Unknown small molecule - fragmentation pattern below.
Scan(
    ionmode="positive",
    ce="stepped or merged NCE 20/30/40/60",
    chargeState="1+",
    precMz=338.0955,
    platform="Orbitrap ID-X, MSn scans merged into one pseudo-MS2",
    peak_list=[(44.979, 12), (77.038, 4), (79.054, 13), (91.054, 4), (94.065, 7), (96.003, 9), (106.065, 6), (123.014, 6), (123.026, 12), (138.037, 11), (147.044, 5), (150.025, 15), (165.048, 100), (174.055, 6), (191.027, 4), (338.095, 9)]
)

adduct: [M+H]+
formula: C18H15N3O2S
smiles: Cc1ccc2nc(NC(=O)Cc3noc4ccc(C)cc34)sc2c1
